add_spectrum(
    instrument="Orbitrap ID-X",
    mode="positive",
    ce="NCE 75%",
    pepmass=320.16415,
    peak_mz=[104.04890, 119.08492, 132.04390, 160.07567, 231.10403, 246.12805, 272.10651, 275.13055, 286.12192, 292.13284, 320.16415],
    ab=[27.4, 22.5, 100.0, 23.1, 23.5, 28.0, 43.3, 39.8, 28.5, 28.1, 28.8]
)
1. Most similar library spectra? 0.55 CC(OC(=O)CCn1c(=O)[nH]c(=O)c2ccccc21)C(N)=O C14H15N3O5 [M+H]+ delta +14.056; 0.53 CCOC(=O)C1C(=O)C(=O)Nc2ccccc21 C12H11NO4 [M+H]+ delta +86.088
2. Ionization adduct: [M+H]+
3. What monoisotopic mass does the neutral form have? 319.1572
4. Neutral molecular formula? C21H21NO2
5. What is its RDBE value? 12
6. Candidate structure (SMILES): C1CCn2c(=O)c(-c3c(C)cc(C)cc3C)c(O)c3cccc1c32
